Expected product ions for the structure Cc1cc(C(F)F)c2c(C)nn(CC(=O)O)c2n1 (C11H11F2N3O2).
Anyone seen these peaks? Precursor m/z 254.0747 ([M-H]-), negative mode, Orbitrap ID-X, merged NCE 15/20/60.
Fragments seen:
strong (>30%): 190.0783 [C10H9FN3-] 210.0843 [C10H10F2N3-] 254.0741 [C11H10F2N3O2-]
medium (5-30%): 102.0344 129.0452 [C8H5N2-] 142.0471 149.0516 155.0485 [C9H5N3-] 157.0579 169.0580 170.0720 [C10H8N3-] 187.0684
weak (<5%): 88.0187 169.0636 [C10H7N3-]
